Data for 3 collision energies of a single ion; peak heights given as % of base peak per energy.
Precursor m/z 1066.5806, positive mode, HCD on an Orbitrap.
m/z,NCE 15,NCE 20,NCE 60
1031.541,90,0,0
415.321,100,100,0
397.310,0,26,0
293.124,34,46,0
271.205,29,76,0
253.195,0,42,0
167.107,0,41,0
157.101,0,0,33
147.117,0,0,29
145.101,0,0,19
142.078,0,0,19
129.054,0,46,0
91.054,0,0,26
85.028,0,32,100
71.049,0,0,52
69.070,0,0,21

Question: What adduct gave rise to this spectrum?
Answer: [M+NH4]+
Question: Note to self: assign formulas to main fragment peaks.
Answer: 1031.541 C51H83O21+, 293.124 C12H21O8+, 129.054 C6H9O3+, 85.028 C4H5O2+, 71.049 C4H7O+, 69.070 C5H9+
Question: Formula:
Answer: C51H84O22
Question: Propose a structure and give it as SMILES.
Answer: OC1C(OCC(C)CCC2(O)OC3CC4C5CC=C6CC(OC7OC(CO)C(OC8OC(C)C(O)C(O)C8O)C(O)C7OC7OC(C)C(O)C(O)C7O)CCC6(C)C5CCC4(C)C3C2C)OC(CO)C(O)C1O
Question: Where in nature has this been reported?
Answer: Tribulus terrestris, Trigonella foenum-graecum and 22 more
